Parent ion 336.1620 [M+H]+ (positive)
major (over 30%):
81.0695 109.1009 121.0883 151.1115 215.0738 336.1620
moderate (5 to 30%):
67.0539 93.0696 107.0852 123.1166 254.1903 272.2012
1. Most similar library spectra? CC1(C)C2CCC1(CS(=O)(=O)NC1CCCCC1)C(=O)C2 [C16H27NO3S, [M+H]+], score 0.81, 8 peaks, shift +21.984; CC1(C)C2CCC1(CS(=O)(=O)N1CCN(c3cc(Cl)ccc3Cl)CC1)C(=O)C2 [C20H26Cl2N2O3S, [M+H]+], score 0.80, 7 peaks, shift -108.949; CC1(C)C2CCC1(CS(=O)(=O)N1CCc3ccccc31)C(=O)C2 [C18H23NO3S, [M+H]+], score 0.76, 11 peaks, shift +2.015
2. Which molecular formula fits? C18H25NO3S
3. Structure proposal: Cc1ccc(NS(=O)(=O)CC23CCC(CC2=O)C3(C)C)cc1C
4. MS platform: Orbitrap ID-X
5. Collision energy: NCE 20/30/60 merged
